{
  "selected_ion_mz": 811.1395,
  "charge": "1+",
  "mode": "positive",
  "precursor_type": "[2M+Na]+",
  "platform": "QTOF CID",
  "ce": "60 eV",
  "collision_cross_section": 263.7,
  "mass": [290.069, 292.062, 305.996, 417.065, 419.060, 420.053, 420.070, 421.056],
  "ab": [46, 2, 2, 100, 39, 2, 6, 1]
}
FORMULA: C18H19ClN2O4S
GROUPS: carboxylic acid, amide, benzene ring, pyrrolidine, thiazole, aryl chloride
SMILES: CC1(C(=O)O)CCN(C(=O)Cc2csc(COc3ccc(Cl)cc3)n2)C1
NAME: 1-(2-{2-[(4-chlorophenoxy)methyl]-1,3-thiazol-4-yl}acetyl)-3-methylpyrrolidine-3-carboxylic acid
